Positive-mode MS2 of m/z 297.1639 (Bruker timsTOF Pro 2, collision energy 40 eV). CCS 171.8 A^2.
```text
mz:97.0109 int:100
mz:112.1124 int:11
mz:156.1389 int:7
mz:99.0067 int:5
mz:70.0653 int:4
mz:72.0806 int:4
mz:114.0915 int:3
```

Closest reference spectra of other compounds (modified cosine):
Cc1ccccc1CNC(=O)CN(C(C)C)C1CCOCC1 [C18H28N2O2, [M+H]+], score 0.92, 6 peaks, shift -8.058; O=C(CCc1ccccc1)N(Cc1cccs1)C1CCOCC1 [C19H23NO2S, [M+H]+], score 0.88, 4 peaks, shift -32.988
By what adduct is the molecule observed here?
[M+H]+
Determine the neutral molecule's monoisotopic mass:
296.1558
Candidate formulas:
C15H21F5 (+1.0 ppm), C15H24N2O2S (+2.6 ppm), C13H29O3PS (-3.0 ppm), C8H21FN8OS (+7.8 ppm); 22 CHNOPSFCl formulas within 10 ppm
Which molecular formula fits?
C15H24N2O2S
DBE:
5
What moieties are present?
amide; tertiary amine; thiophene
Structure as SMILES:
CC(C)N(CC(=O)NCc1cccs1)C1CCOCC1
